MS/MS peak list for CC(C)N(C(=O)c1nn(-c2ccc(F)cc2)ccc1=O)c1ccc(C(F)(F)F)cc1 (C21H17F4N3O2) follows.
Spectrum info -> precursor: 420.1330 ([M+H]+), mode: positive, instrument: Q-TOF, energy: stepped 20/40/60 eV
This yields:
189.047=100 420.134=75(C21H18F4N3O2+) 217.042=43(C11H6FN2O2+) 378.087=41(C18H12F4N3O2+)
134.041=30 360.077=17(C18H10F4N3O+) 160.044=9 161.051=7(C9H6FN2+)
Ion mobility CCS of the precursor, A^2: 185.7
